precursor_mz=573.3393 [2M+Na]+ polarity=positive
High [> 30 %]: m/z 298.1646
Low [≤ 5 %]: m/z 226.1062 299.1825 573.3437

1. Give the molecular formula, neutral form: C14H21N5O
2. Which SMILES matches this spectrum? n1nc(C)n2nc(NC3CC(C)(OC)C3(C)C)ccc12
3. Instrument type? Bruker timsTOF Pro 2
4. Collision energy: stepped 20/40/60 eV
5. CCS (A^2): 272.6
